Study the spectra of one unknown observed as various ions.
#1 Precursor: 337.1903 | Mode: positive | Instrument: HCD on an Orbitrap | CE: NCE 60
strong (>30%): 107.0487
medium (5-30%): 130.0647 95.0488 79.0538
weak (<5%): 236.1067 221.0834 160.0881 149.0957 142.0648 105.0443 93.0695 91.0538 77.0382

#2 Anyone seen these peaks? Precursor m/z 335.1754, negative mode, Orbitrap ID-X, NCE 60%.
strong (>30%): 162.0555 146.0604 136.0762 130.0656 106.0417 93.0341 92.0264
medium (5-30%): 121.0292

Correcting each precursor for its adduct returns 336.1830 from 337.1903 as [M+H]+, 336.1827 from 335.1754 as [M-H]-.
Question: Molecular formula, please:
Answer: C21H24N2O2
Question: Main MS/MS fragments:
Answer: from the [M+H]+ precursor, 149.0957 C10H13O+; 130.0647 C9H8N+; 107.0487 C7H7O+; 95.0488 C6H7O+; 79.0538 C6H7+
Question: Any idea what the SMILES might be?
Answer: CC(C)Oc1cccc(CN(C)C(=O)Cc2c[nH]c3ccccc23)c1
